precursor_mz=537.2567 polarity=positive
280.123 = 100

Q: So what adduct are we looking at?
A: [2M+Na]+
Q: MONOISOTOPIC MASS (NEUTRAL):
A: 257.1340
Q: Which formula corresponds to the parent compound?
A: C12H17F2N3O
Q: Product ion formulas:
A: 280.123 C12H17F2N3NaO+
Q: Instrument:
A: Bruker timsTOF Pro 2
Q: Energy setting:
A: 20 eV
Q: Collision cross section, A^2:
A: 224.6
